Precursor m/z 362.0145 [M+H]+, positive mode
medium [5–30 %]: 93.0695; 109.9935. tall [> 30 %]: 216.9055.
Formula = C14H17BrClNO3
Smiles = O=C(NCC1(CO)CCOCC1)c1ccc(Cl)cc1Br
Instrument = Bruker timsTOF Pro 2
Collision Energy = 40 eV
Ccs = 171.2
